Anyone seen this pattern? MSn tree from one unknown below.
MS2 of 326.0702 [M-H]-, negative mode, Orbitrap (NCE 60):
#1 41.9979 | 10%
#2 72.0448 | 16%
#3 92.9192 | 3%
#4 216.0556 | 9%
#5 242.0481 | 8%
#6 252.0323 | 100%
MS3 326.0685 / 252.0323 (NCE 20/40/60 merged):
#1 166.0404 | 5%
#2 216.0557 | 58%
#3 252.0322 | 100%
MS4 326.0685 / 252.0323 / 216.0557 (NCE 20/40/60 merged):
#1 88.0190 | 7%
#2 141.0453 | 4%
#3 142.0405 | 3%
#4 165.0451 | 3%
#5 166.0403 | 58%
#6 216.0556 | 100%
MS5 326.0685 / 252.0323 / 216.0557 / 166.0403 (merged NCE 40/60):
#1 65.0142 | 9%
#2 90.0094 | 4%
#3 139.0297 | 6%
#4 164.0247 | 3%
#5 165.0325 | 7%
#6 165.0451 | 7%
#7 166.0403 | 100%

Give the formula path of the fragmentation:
C17H13ClN3O2-, minus C3H6O2 gives C14H7ClN3-, minus ClH gives C14H6N3-, minus C4H2 gives C10H4N3-
Elemental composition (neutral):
C17H14ClN3O2
Top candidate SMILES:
CCC(=O)Nc1ccccc1-c1nc2cc(Cl)ccc2[nH]c1=O
